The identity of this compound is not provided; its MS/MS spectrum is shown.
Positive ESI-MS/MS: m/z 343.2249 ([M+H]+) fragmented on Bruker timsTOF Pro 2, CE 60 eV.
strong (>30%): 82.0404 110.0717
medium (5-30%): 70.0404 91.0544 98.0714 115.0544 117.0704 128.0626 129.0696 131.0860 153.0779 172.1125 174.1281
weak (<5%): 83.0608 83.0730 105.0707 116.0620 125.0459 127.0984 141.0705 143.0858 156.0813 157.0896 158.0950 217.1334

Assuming [M+H]+, subtracting the adduct gives 343.2249 - 1.0073 = 342.2176 Da for the neutral.
Against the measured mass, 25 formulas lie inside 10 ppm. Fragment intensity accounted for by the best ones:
C15H27FN6O2 -1.0 ppm, 88%
C18H26N6O +2.4 ppm, 99%
C16H31N4O2P -2.5 ppm, 88%
Consensus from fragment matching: C18H26N6O (+2.4 ppm error, RDBE 9).
Explaining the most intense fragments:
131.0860 C10H11+, loss of C8H16N6O
110.0717 C5H8N3+, loss of C13H19N3O
98.0714 C4H8N3+, loss of C14H19N3O
91.0544 C7H7+, loss of C11H20N6O; benzyl/tropylium
82.0404 C3H4N3+, loss of C15H23N3O
Substructure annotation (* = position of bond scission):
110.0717 *Cc1nncn1CC
98.0714 *c1nncn1CC
91.0544 *C(*)c1ccccc1
The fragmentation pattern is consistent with CCn1cnnc1CNC(=O)NCC1CN(C)CC1c1ccccc1, formula C18H26N6O.
